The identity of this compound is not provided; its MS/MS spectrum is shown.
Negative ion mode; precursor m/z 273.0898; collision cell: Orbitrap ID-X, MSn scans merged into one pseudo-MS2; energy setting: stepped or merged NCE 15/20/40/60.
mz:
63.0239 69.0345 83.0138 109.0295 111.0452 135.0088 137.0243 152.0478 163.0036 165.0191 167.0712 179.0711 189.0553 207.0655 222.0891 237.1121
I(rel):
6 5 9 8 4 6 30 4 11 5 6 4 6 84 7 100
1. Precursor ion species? [M+Cl]-
2. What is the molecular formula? C13H18O4
3. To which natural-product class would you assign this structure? Polyketides; Phloroglucinols; Acyl phloroglucinols
4. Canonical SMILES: c1(CC)c(O)cc(OC)c(C(=O)CCC)c1O
5. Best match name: Deoxyphomalone
6. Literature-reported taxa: Leptosphaeria etheridgei
